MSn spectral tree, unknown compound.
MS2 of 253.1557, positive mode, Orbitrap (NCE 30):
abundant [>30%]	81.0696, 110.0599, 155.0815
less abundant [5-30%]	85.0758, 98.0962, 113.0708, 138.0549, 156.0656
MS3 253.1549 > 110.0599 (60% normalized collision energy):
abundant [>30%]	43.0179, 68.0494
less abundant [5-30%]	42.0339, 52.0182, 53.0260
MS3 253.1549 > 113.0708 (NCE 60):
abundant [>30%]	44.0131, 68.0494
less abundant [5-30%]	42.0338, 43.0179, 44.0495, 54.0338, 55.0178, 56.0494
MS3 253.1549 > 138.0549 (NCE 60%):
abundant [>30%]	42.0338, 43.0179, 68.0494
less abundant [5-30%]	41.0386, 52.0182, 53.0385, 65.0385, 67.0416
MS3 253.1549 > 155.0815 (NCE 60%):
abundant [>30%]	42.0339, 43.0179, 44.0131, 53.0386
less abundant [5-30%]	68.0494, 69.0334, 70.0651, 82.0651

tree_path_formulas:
C13H21N2O3+ -(C7H13NO2)-> C6H8NO+
C13H21N2O3+ -(C8H12O2)-> C5H9N2O+
C13H21N2O3+ -(C6H13NO)-> C7H8NO2+
C13H21N2O3+ -(C6H10O)-> C7H11N2O2+
Question: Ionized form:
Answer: [M+H]+
Question: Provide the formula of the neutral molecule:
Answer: C13H20N2O3
Question: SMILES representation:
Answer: Cc1noc(C)c1CC(=O)NC1(CO)CCCC1
